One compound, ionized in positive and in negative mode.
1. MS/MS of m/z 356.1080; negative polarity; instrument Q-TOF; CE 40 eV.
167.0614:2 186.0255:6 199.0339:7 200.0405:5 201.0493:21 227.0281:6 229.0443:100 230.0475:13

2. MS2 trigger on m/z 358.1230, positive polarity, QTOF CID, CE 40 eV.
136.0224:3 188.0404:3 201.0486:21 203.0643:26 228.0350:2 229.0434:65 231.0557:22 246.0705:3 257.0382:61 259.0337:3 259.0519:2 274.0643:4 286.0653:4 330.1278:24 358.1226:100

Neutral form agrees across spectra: 357.1153 from 356.1080 as [M-H]-; 357.1157 from 358.1230 as [M+H]+.
{"formula": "C18H19N3O3S", "fragments": "from the [M+H]+ precursor, 330.1278 C17H20N3O2S+; 257.0382 C13H9N2O2S+; 229.0434 C12H9N2OS+; 203.0643 C11H11N2S+; 201.0486 C11H9N2S+", "smiles": "Cc1nc(-c2ccco2)nc2sc(C(=O)NCC3CCOC3)c(C)c12"}
